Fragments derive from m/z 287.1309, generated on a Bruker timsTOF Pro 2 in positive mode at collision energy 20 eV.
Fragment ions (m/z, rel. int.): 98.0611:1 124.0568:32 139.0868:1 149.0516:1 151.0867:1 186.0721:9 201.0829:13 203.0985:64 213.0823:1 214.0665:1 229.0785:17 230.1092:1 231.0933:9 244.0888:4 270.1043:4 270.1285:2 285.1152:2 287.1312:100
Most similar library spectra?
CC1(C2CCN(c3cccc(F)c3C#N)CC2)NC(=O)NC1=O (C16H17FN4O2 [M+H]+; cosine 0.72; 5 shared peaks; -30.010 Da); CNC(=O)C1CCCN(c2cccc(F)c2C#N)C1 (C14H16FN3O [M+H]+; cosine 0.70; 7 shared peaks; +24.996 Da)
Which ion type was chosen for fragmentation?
[M+H]+
Neutral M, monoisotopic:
286.1230
What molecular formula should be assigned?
C15H15FN4O
Identify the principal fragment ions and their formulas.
229.0785 C13H10FN2O+, 203.0985 C12H12FN2+, 124.0568 C7H7FN+
Which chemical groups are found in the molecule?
aniline nitrogen; nitrile; benzene ring; piperidine; aryl fluoride
Enter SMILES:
Cc1noc(C2CCN(c3cccc(F)c3C#N)CC2)n1
